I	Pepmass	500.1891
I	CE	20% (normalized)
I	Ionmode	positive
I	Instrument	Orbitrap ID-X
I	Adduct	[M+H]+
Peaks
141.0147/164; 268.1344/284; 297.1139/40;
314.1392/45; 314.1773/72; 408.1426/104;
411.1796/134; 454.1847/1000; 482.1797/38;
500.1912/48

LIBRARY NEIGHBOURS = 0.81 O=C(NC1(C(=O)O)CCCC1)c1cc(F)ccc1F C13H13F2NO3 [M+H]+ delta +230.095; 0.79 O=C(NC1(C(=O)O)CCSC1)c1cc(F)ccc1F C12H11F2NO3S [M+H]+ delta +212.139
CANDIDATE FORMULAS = C27H27F2NO6 (+2.4 ppm), C25H24F3N5O3 (-2.6 ppm), C17H25F4N7O6 (+3.2 ppm), C18H33ClF3NO9 (+4.5 ppm); 160 CHNOPSFCl formulas within 5 ppm
FORMULA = C27H27F2NO6
FRAGMENTS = 454.1847 C26H26F2NO4+, 314.1392 C18H20NO4+, 141.0147 C7H3F2O+
RDBE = 14
SMILES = CCOCc1cc(OC)c(-c2ccc(CC(NC(=O)c3c(F)cccc3F)C(=O)O)cc2)c(OC)c1
NAME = Firategrast
